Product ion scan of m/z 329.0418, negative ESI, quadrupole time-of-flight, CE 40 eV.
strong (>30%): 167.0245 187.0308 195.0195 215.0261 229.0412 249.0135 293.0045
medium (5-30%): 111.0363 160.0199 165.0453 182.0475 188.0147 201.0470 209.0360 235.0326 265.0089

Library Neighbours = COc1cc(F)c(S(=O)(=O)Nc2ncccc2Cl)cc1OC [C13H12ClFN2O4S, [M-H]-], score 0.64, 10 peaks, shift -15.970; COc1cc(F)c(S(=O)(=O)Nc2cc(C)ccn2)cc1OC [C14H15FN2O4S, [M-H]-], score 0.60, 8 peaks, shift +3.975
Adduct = [M-H]-
Candidate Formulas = C11H7ClN10O (-0.6 ppm), C13H12F2N2O4S (+1.5 ppm), C10H16F2N2O4S2 (-8.7 ppm); 105 CHNOPSFCl formulas within 10 ppm
Formula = C13H12F2N2O4S
Smiles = COc1cc(F)c(S(=O)(=O)Nc2ccc(F)cn2)cc1OC
